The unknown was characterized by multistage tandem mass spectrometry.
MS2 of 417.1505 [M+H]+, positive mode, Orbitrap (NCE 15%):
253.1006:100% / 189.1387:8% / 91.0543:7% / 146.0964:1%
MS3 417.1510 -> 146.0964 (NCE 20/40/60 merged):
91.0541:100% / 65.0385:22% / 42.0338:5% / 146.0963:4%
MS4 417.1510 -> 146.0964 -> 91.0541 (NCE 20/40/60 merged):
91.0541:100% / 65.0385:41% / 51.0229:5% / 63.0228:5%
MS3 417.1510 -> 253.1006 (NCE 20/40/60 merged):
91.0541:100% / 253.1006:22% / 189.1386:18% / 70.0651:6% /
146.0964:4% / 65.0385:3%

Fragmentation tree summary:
C19H22FN6O2S+ -(C7H5FN4)-> C12H17N2O2S+
Which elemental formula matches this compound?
C19H21FN6O2S
What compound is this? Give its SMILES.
Fc1cccc(-n2nnnc2CN2CCN(S(=O)(=O)Cc3ccccc3)CC2)c1
